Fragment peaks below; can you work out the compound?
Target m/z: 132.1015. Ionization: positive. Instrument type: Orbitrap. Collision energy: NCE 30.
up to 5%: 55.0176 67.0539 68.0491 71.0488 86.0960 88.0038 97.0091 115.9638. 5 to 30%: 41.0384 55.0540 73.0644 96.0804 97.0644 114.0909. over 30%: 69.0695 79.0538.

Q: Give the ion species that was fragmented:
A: [M+H]+
Q: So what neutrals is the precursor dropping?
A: H2O (water) to 114.0909, H4O2 (two waters) to 96.0804
Q: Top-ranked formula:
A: C6H13NO2
Q: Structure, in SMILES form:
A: NCCCCCC(=O)O
Q: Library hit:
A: 6-aminohexanoic acid
Q: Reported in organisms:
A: Arabidopsis thaliana
